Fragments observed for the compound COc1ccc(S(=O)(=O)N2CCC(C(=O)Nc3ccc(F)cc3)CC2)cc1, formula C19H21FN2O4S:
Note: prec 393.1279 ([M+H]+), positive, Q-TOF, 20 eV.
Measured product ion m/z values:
162.0724 [23] [C10H9FN+]
171.0123 [238]
200.0386 [198]
205.1141 [21] [C12H14FN2+]
254.0855 [1000]
282.0803 [971] [C13H16NO4S+]
393.1288 [205] [C19H22FN2O4S+]
